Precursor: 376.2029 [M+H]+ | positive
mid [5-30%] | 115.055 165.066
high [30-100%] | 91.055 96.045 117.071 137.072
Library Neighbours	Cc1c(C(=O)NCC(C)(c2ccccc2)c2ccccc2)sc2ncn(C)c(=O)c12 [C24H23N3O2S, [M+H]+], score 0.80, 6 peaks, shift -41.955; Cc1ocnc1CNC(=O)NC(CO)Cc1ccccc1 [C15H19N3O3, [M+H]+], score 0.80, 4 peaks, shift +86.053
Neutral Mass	375.1947
Formula	C23H25N3O2
Precursor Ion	C23H26N3O2+
Fragments	137.072 C7H9N2O+; 117.071 C9H9+; 91.055 C7H7+
Diagnostic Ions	91.055 = benzyl/tropylium
Smiles	Cc1nc(C)c(CC(=O)NC(CCc2ccccc2)c2ccccc2)c(=O)[nH]1
Instrument	Bruker timsTOF Pro 2
Collision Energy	60 eV
Ccs	192.7
